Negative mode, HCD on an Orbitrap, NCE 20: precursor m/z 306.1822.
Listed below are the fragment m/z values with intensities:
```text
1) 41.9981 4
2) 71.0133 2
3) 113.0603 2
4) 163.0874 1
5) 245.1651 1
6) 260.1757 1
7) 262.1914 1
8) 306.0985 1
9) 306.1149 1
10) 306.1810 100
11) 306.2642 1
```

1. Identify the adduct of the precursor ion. [M-H]-
2. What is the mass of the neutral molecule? 307.1896
3. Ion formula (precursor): C16H24N3O3-
4. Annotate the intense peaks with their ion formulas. 41.9981 CNO-
5. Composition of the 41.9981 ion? CNO-
6. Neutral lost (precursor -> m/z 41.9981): C15H24N2O2
7. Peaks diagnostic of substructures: 41.9981 = cyanate
8. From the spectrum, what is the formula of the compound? C16H25N3O3
9. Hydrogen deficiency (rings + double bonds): 6
10. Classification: Benzoic acids and derivatives
11. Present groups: amide; aniline nitrogen; benzene ring
12. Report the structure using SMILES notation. CN(C)c1ccc(C(=O)NCCCCCCC(=O)NO)cc1
